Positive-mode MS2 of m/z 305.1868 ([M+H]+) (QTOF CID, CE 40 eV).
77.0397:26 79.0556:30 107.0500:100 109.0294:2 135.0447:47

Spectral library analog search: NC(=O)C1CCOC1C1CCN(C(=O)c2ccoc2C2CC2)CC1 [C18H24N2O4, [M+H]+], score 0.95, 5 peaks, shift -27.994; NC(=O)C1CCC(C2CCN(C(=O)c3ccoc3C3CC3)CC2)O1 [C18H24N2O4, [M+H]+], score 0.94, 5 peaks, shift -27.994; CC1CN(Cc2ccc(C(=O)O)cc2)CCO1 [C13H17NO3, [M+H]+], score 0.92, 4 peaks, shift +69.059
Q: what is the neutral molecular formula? C17H24N2O3
Label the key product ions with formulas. 135.0447 C8H7O2+; 107.0500 C7H7O+; 79.0556 C6H7+; 77.0397 C6H5+
Which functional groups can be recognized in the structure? amide; piperidine; furan
Structure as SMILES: CN(C)C(=O)CC1CCN(C(=O)c2ccoc2C2CC2)CC1
